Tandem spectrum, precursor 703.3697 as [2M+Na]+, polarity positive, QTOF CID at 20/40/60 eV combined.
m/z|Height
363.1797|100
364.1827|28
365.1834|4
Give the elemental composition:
C19H24N4O2
